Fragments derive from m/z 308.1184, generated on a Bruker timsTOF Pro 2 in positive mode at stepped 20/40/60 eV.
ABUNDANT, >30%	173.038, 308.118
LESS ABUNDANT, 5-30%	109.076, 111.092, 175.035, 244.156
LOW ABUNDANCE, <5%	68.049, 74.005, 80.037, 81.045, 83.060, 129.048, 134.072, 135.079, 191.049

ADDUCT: [M+H]+
NEUTRAL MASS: 307.1103
FRAGMENTS: 173.038 C6H9N2O2S+, 111.092 C6H11N2+, 109.076 C6H9N2+
FORMULA: C13H17N5O2S
RDBE: 8
SMILES: CCn1cc(S(=O)(=O)Nc2nccc(C3CC3)n2)nc1C
